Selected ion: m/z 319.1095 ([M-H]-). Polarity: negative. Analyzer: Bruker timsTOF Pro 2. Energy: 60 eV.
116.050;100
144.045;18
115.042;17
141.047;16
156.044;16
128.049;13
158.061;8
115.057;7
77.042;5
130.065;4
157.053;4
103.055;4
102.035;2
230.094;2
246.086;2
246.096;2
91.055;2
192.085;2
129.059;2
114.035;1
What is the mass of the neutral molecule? 320.1161
Formulas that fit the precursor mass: C19H16N2O3 (+2.1 ppm), C11H20N4O5S (+4.2 ppm), C13H18F2N2O5 (-5.0 ppm), C15H22ClFO4 (-7.1 ppm); 58 CHNOPSFCl formulas within 10 ppm
Molecular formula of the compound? C19H16N2O3
Major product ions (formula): 158.061 C10H8NO-, 156.044 C10H6NO-, 144.045 C9H6NO-, 141.047 C9H5N2-, 130.065 C9H8N-, 128.049 C9H6N-, 116.050 C8H6N-, 115.057 C9H7-
Predicted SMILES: N#CCc1cccc(C(=O)N2Cc3ccccc3CC2C(=O)O)c1
